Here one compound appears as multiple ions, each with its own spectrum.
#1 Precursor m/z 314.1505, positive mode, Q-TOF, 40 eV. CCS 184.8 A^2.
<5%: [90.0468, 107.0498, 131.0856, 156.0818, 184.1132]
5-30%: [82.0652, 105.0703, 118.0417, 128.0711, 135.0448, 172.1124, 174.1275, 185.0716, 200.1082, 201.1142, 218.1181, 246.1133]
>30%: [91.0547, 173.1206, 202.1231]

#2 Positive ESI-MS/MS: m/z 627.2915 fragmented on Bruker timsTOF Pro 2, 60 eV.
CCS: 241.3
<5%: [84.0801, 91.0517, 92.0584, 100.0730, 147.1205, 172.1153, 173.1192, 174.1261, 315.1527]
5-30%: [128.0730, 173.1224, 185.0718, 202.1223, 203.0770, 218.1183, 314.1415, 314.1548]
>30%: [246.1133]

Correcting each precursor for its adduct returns 313.1432 from 314.1505 as [M+H]+, 313.1421 from 627.2915 as [2M+H]+.
Question: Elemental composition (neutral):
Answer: C17H19N3O3
Question: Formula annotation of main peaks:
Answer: from the [M+H]+ precursor, 202.1231 C13H16NO+; 174.1275 C12H16N+; 173.1206 C12H15N+; 128.0711 C6H10NO2+; 91.0547 C7H7+
Question: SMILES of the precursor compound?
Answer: O=C(O)C1CCCCN1C(=O)c1ccc(Cn2ccnc2)cc1
Question: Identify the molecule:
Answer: 1-{4-[(1H-imidazol-1-yl)methyl]benzoyl}piperidine-2-carboxylic acid
